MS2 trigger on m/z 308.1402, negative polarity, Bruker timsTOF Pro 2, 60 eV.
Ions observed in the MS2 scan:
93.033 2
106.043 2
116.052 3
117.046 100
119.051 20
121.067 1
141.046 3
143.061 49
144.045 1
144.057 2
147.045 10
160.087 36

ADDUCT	[M-H]-
NEUTRAL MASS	309.1477
PRECURSOR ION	C18H18N3O2-
FRAGMENTS	160.087 C9H10N3-; 147.045 C9H7O2-; 143.061 C9H7N2-; 119.051 C8H7O-; 117.046 C7H5N2-
FORMULA	C18H19N3O2
SMILES	CC(NC(=O)CCc1ccccc1O)c1nc2ccccc2[nH]1
NAME	N-[1-(1H-1,3-benzodiazol-2-yl)ethyl]-3-(2-hydroxyphenyl)propanamide
